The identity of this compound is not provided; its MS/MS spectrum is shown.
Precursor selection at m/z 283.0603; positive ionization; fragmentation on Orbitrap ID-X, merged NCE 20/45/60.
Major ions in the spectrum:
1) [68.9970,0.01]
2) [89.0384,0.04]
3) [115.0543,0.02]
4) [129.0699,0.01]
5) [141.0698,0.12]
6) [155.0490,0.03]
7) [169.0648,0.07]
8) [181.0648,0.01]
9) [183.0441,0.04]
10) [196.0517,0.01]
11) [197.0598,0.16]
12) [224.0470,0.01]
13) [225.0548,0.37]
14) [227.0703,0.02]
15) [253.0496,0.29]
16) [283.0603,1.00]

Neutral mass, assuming [M+H]+: 283.0603 - 1.0073 = 282.0530 Da.
Considering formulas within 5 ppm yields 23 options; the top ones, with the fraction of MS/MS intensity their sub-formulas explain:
C7H12FN4O5P +0.3 ppm, 100%
C16H10O5 +0.7 ppm, 100%
C5H14F3N4O2PS +1.1 ppm, 97%
C14H12F2O2S +1.5 ppm, 100%
Tied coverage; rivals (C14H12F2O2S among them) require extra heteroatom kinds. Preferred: C16H10O5, +0.7 ppm, RDBE 12.
Explained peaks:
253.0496 C15H9O4+, loss of formaldehyde (CH2O)
225.0548 C14H9O3+, loss of C2H2O2
89.0384 C7H5+, loss of C9H6O5
The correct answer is Pseudobaptigenin, C16H10O5, SMILES c1(O)ccc2c(=O)c(-c3ccc4c(c3)OCO4)coc2c1.
Biosynthetic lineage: Shikimates and Phenylpropanoids > Isoflavonoids > Isoflavones
Natural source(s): Trifolium pratense, Spatholobus suberectus, among others
